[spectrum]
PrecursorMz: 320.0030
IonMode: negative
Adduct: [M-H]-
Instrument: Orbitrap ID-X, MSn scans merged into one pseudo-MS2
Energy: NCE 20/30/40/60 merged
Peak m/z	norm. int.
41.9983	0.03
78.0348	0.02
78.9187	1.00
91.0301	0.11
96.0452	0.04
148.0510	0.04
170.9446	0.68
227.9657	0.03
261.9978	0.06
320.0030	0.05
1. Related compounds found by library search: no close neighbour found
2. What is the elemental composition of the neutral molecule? C13H12BrN3O2
3. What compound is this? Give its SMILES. O=C(COc1ccc(Br)cc1)NN=Cc1ccc[nH]1
